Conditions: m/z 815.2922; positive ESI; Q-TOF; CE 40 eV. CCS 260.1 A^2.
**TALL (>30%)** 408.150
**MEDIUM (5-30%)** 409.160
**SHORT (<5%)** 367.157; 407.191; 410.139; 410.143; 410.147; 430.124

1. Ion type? [2M+H]+
2. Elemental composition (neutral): C21H21N5O2S
